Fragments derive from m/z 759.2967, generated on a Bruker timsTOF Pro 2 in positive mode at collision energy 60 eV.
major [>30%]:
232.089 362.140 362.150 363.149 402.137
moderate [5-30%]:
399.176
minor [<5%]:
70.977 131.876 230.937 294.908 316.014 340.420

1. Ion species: [2M+H]+
2. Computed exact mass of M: 379.1445
3. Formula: C20H18FN5O2
4. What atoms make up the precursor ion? C40H37F2N10O4+
5. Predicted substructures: amide; lactam; benzene ring; aryl fluoride
6. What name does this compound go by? 1-(2-fluorophenyl)-N-(3-oxo-2,3-dihydro-1H-isoindol-4-yl)-5-propyl-1H-1,2,4-triazole-3-carboxamide
7. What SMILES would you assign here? C(=O)(Nc1cccc2c1C(=O)NC2)c1nc(CCC)n(-c2ccccc2F)n1
